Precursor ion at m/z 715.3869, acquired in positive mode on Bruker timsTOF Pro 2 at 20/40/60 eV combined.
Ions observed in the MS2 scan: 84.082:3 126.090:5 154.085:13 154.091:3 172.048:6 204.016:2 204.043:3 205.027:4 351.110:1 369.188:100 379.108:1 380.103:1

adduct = [2M+Na]+
formula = C16H25F3N4O
smiles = CC(C)Cn1c(CC(F)(F)F)nnc1N1CC(C)OC2(CCC2)C1
